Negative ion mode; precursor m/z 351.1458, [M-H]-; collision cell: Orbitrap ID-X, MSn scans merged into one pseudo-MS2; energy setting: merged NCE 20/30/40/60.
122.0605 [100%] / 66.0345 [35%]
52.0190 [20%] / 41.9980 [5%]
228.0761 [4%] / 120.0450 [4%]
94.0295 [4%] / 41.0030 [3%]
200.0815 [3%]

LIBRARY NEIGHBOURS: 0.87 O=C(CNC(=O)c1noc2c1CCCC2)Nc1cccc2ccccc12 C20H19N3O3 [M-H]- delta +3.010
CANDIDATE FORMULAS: C19H28O2S2 (0.0 ppm), C19H20N4O3 (-1.3 ppm), C16H29FO3S2 (-3.2 ppm); 30 CHNOPSFCl formulas within 5 ppm
FORMULA: C19H20N4O3
PRECURSOR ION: C19H19N4O3-
FRAGMENTS: 122.0605 C7H8NO-, 66.0345 C4H4N-, 52.0190 C3H2N-
DIAGNOSTIC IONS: 41.9980 = cyanate
SMILES: O=C(NCC(O)c1ccc(-n2cccn2)cc1)c1noc2c1CCCC2
